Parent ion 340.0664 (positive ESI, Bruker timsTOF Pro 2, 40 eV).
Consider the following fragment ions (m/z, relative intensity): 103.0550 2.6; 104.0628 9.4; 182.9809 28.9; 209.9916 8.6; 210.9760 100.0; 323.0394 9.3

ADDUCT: [M+H]+
NEUTRAL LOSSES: H3N (ammonia) to 323.0394
FORMULA: C14H18BrN3O2
RDBE: 7
GROUPS: amide, urea, benzene ring, pyrrolidine, aryl bromide
SMILES: Cc1cc(C(=O)NC2CCN(C(N)=O)C2)c(C)cc1Br
